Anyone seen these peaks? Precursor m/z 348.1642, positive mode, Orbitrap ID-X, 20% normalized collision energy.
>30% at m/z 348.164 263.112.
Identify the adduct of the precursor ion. [M+H]+
Formula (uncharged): C14H20F3N5O2
Annotation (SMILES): Cn1c(C(F)(F)F)nn(C2CCN(CC(=O)NC3CC3)CC2)c1=O
